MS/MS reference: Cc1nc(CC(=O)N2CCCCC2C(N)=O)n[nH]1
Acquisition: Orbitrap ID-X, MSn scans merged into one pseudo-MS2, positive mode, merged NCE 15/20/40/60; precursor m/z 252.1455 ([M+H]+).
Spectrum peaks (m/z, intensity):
LARGE, 30-100%: [84.0806 [C5H10N+], 114.0661, 207.1242 [C10H15N4O+], 235.1193 [C11H15N4O2+]]
MEDIUM, 5-30%: [42.0338 [C2H4N+], 56.0494 [C3H6N+], 124.0504 [C5H6N3O+], 129.1022 [C6H13N2O+]]
SMALL, 0-5%: [55.0290 [C2H3N2+], 96.0556 [C4H6N3+], 252.1460 [C11H18N5O2+]]
